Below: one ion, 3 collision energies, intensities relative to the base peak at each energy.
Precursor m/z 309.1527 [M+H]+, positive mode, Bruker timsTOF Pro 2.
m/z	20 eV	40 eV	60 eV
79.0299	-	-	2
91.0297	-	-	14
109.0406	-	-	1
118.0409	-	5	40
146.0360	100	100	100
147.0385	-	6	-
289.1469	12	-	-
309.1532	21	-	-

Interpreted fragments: 289.1469 C15H18FN4O+, 146.0360 C7H4N3O+
Chemical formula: C15H18F2N4O
Canonical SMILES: CC(NC(=O)c1cnn2cccnc12)C1CCC(F)(F)CC1
